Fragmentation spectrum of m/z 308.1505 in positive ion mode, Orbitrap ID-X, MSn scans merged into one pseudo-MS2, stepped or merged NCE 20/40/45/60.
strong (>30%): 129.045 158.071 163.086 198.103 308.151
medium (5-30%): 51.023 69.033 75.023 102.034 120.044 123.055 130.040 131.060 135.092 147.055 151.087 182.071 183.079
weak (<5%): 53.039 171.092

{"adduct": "[M+H]+", "formula": "C17H17N5O", "fragments": "198.103 C12H12N3+, 163.086 C9H11N2O+, 158.071 C9H8N3+, 147.055 C8H7N2O+, 129.045 C8H5N2+", "smiles": "n1c(C)ccc(=O)n1CC1CN(c2cnc3ccccc3n2)C1"}
